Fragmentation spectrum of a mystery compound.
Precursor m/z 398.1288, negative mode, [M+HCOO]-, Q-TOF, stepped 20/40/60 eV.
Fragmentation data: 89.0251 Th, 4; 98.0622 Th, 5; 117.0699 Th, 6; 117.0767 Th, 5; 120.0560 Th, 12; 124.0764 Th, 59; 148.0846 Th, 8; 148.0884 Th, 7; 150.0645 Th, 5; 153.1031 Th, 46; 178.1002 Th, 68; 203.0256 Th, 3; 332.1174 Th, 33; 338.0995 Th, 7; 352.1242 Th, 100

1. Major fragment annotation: 352.1242 C17H20ClFN3O2-; 332.1174 C17H19ClN3O2-; 153.1031 C8H13N2O-; 124.0764 C7H10NO-; 120.0560 C6H6N3-
2. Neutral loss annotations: CH2O2 (formic acid from the adduct) to 352.1242
3. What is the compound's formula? C17H21ClFN3O2
4. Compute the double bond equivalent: 8
5. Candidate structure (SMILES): CC(NC(=O)N1CC(NC(=O)C2CCC2)C1)c1c(F)cccc1Cl
